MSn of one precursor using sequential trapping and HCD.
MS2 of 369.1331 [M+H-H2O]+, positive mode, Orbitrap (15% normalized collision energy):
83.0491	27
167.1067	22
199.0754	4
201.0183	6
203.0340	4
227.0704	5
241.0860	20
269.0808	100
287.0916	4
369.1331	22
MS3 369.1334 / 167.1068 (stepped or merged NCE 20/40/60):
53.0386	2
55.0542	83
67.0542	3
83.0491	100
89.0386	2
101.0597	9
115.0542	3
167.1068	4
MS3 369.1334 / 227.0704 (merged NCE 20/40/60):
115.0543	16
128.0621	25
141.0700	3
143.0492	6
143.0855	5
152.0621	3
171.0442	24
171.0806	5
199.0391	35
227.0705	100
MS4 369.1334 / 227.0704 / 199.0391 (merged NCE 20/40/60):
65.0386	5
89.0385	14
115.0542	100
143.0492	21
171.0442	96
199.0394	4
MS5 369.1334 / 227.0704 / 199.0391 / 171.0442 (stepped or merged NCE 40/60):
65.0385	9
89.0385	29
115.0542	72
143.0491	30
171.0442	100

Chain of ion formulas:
C21H21O6+, minus C11H6O4 gives C10H15O2+
C21H21O6+, minus C7H10O3 gives C14H11O3+, minus C2H4 gives C12H7O3+, minus CO gives C11H7O2+
{"formula": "C21H22O7", "class": "Coumarins and derivatives / Furanocoumarins", "smiles": "CC=C(C)C(=O)OC(C)(C)C(O)COc1c2occc2cc2ccc(=O)oc12", "name": "[3-hydroxy-2-methyl-4-(7-oxofuro[3,2-g]chromen-9-yl)oxybutan-2-yl] (Z)-2-methylbut-2-enoate"}
